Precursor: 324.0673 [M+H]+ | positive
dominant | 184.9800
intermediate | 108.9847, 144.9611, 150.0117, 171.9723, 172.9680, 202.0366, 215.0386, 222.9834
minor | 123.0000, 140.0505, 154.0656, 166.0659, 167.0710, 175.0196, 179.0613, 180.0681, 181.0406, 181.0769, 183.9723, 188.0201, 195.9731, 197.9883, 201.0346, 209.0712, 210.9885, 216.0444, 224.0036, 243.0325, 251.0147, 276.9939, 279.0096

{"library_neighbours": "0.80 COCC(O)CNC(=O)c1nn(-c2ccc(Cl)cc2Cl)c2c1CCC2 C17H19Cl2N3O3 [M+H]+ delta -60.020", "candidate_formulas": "C15H15Cl2N3O (+2.5 ppm), C8H11F2N7O3S (-3.7 ppm), C13H19ClFNOS2 (+6.1 ppm), C12H15ClFNO6 (+8.8 ppm); 81 CHNOPSFCl formulas within 10 ppm", "formula": "C15H15Cl2N3O", "name": "1-(2,4-dichlorophenyl)-N-ethyl-1H,4H,5H,6H-cyclopenta[c]pyrazole-3-carboxamide", "smiles": "C(=O)(NCC)c1nn(-c2ccc(Cl)cc2Cl)c2c1CCC2", "instrument": "Bruker timsTOF Pro 2", "collision_energy": "60 eV", "ccs": "175.0"}
